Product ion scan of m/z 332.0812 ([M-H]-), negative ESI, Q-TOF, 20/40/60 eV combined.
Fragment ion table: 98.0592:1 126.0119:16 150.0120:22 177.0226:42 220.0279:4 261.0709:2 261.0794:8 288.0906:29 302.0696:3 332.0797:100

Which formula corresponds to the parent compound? C16H16ClN3O3. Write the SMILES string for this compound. CC1(C(=O)O)CCN(C(=O)c2cnn(-c3ccc(Cl)cc3)c2)C1.
